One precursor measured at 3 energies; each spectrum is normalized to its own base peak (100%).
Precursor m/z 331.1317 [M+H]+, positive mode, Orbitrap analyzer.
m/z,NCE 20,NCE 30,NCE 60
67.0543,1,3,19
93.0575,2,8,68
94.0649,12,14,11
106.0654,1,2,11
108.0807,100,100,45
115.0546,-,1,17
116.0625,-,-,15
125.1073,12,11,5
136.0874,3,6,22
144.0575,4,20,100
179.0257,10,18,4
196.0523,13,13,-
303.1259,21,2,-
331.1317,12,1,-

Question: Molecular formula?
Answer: C17H19ClN4O
Question: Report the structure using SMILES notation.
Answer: Cn1nnc2c1CCC(NC(=O)C1CC1c1ccc(Cl)cc1)C2
